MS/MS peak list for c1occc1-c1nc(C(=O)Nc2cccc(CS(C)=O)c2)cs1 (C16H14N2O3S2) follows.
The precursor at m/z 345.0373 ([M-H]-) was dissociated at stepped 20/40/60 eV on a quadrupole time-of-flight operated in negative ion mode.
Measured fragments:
mz = [150.002, 281.039, 282.047, 345.038]
RelativeIntensity = [27, 18, 100, 6]
